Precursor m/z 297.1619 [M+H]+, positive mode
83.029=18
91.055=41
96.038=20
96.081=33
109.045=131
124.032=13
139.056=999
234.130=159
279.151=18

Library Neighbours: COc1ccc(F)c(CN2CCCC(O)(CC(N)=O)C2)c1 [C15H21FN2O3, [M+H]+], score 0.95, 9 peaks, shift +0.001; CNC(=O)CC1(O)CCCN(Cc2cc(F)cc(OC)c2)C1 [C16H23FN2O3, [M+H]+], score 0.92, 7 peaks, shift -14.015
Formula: C15H21FN2O3
Precursor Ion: C15H22FN2O3+
Fragments: 234.130 C14H17FNO+; 139.056 C8H8FO+; 109.045 C7H6F+; 96.081 C6H10N+; 91.055 C7H7+
Groups: amide, alcohol, methoxy, tertiary amine, benzene ring, piperidine, aryl fluoride
Smiles: COc1cc(F)cc(CN2CCCC(O)(CC(N)=O)C2)c1
Name: 2-{1-[(3-fluoro-5-methoxyphenyl)methyl]-3-hydroxypiperidin-3-yl}acetamide
Instrument: Bruker timsTOF Pro 2
Collision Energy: 40 eV
Ccs: 168.8
